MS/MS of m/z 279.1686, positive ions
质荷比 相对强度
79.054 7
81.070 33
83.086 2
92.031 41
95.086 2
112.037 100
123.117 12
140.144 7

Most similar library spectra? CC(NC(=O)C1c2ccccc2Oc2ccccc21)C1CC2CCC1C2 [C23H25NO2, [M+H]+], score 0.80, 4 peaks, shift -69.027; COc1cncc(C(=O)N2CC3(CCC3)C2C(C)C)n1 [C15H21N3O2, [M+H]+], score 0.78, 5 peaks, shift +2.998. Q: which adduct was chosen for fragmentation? [M+H]+. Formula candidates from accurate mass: C8H19FN8O2 (-0.6 ppm), C9H23N6O2P (-2.5 ppm), C13H21F3N2O (+2.6 ppm), C16H20F2N2 (+6.7 ppm), C6H18F4N8 (+8.2 ppm); 13 CHNOPSFCl formulas within 10 ppm. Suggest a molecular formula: C13H21F3N2O. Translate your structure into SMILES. O=C(CNCC(F)(F)F)NC1CC1C1CCCCC1. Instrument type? Bruker timsTOF Pro 2. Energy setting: 40 eV. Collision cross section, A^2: 165.6.
